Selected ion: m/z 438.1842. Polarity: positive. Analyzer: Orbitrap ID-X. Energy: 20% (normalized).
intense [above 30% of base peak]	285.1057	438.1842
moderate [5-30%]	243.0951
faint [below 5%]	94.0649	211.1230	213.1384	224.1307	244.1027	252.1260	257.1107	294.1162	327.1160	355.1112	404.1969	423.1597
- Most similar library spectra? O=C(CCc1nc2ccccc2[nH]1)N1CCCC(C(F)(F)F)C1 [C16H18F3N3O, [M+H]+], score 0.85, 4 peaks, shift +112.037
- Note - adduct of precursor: [M+H]+
- Identify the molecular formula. C24H27N3O3S
- Identify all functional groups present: amide; methoxy; thioether; benzene ring
- Compound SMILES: COc1ccc(OC)c(NC(=O)CSC2=NC3(CCCC3)N=C2c2ccc(C)cc2)c1
